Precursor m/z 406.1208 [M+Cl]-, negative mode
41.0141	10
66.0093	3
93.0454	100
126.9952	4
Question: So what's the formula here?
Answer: C19H22ClN5O
Question: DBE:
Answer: 11
Question: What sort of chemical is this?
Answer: Phenol ethers
Question: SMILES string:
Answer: N#CNC(=NCCCCCCOc1ccc(Cl)cc1)Nc1ccncc1
Question: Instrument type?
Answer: Orbitrap ID-X
Question: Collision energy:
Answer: NCE 60
